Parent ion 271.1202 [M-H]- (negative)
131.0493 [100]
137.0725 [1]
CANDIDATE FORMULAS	C6H18ClFN8O (-0.5 ppm), C14H16N4O2 (+0.6 ppm), C11H17FN4O3 (-3.6 ppm), C7H21N4O5P (+9.3 ppm); 21 CHNOPSFCl formulas within 10 ppm
FORMULA	C14H16N4O2
RDBE	9
GROUPS	urea; benzene ring
SMILES	CC(c1nc(-c2ccc(NC(N)=O)cc2)no1)C1CC1
NAME	{4-[5-(1-cyclopropylethyl)-1,2,4-oxadiazol-3-yl]phenyl}urea
INSTRUMENT	Bruker timsTOF Pro 2
COLLISION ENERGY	40 eV
CCS	174.2
